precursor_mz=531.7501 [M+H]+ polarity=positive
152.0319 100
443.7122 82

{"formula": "C11H9Br4N3O2", "fragments": "443.7122 C8H4Br4N2+", "class": "Organic acids and derivatives > Carboxylic acids and derivatives > Amino acids, peptides, and analogues", "smiles": "CN(C)c1nc2c(Br)c(Br)c(Br)c(Br)c2n1CC(=O)O", "name": "TMCB", "instrument": "Orbitrap ID-X", "collision_energy": "stepped or merged NCE 20/45/60"}
